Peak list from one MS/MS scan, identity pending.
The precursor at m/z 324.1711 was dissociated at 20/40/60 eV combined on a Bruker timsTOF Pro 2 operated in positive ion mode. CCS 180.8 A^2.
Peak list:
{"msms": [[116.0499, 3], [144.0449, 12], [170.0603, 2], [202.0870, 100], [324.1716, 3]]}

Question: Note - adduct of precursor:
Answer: [M+H]+
Question: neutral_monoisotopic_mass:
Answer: 323.1634
Question: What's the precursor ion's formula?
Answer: C19H22N3O2+
Question: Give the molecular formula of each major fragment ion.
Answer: 202.0870 C12H12NO2+; 144.0449 C9H6NO+
Question: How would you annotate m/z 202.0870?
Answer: C12H12NO2+
Question: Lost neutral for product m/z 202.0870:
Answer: C7H10N2
Question: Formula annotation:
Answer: C19H21N3O2
Question: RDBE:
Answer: 11
Question: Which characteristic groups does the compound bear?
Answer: amide, methoxy, benzene ring, pyridine, indole
Question: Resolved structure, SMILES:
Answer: COCCn1cc(C(=O)NC(C)c2ccccn2)c2ccccc21
